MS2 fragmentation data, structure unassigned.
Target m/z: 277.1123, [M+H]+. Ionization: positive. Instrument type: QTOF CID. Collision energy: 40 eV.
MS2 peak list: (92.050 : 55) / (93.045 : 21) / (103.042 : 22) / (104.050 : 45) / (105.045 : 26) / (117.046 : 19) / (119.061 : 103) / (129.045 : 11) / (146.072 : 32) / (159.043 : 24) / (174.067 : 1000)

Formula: C13H16N4OS
Groups: amide; thioether; pyrazole
Smiles: Cn1ncc(C(=O)N2CCSCC2)c1-n1cccc1
